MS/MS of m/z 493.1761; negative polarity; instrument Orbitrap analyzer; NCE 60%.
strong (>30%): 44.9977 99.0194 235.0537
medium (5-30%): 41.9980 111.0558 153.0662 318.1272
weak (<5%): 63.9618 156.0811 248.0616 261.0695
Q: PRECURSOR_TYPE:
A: [M+HCOO]-
Q: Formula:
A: C21H28N4O5S
Q: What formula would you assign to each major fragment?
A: 318.1272 C16H20N3O2S-, 235.0537 C11H11N2O2S-, 111.0558 C5H7N2O-, 99.0194 C3H3N2O2-, 44.9977 CHO2-
Q: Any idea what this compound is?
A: ETHYL N-({1-[4-METHYL-5-(4-METHYLPHENYL)-1,1-DIOXIDO-3-ISOTHIAZOLYL]-4-PIPERIDINYL}CARBAMOYL)GLYCINATE
Q: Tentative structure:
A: CCOC(=O)CNC(=O)NC1CCN(C2=NS(=O)(=O)C(c3ccc(C)cc3)=C2C)CC1
